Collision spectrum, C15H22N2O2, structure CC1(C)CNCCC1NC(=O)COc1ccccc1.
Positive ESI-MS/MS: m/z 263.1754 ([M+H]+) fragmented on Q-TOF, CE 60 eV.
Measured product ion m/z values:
83.086 999 C6H11+
77.039 723 C6H5+
112.112 648 C7H14N+
70.065 600 C4H8N+
96.082 328 C6H10N+
107.050 301 C7H7O+
79.055 115 C6H7+
82.066 98 C5H8N+
68.050 85 C4H6N+
95.050 65 C6H7O+
69.056 53 C4H7N+
95.085 52 C7H11+
93.069 49 C7H9+
84.081 40 C5H10N+
69.070 38 C5H9+
80.063 37 C6H8+
